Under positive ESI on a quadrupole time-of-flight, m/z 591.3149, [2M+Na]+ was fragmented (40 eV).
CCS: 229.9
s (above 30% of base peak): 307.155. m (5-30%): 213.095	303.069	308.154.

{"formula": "C16H20N4O"}
